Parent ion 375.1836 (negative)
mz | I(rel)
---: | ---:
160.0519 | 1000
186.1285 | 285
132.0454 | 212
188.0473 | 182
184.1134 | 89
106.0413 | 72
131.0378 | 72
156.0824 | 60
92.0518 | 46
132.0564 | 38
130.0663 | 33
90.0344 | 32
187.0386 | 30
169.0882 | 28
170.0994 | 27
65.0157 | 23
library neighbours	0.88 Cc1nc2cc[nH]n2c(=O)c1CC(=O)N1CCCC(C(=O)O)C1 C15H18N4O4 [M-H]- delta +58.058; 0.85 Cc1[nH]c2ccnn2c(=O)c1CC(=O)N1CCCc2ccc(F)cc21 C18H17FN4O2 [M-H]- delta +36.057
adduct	[M-H]-
formula	C22H24N4O2
fragments	188.0473 C9H6N3O2-; 186.1285 C13H16N-; 184.1134 C13H14N-; 160.0519 C8H6N3O-; 156.0824 C11H10N-; 132.0454 C8H6NO-; 106.0413 C5H4N3-; 92.0518 C6H6N-
rdbe	13
smiles	Cc1[nH]c2ccnn2c(=O)c1CC(=O)N1c2ccccc2C2(C)CCCCC12
instrument	Bruker timsTOF Pro 2
collision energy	60 eV
ccs	187.5
